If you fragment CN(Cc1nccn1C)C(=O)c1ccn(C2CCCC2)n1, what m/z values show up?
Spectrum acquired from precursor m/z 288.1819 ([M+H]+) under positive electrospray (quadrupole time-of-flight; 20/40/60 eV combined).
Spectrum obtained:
  95.0253, 11.0 <C4H3N2O+>
  95.0615, 100.0 <C5H7N2+>
  163.0876, 4.2 <C9H11N2O+>
  257.1407, 5.6 <C14H17N4O+>
  288.1823, 31.4 <C15H22N5O+>
Collision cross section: 172.8
